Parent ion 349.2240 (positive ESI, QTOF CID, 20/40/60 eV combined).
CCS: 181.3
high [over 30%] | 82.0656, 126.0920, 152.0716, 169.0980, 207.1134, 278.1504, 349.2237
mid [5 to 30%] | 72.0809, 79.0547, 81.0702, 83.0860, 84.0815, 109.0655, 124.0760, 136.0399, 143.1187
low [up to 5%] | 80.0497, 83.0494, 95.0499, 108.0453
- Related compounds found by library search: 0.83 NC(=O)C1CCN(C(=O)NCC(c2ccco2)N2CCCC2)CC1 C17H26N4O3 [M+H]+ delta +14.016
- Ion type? [M+H]+
- Formula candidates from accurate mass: C18H28N4O3 (+1.7 ppm), C17H33ClN2O3 (-3.6 ppm), C18H28F4N2 (-6.1 ppm), C23H28N2O (-9.9 ppm); 22 CHNOPSFCl formulas within 10 ppm
- Predicted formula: C18H28N4O3
- Product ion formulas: 278.1504 C14H20N3O3+; 207.1134 C11H15N2O2+; 169.0980 C8H13N2O2+; 152.0716 C8H10NO2+; 143.1187 C7H15N2O+; 126.0920 C7H12NO+; 82.0656 C5H8N+; 81.0702 C6H9+
- Key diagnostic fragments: 84.0815 = tetrahydropyridinium (piperidine type)
- In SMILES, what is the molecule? NC(=O)CC1CCN(C(=O)NCC(c2ccco2)N2CCCC2)CC1
- Compound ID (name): 4-(carbamoylmethyl)-N-[2-(furan-2-yl)-2-(pyrrolidin-1-yl)ethyl]piperidine-1-carboxamide
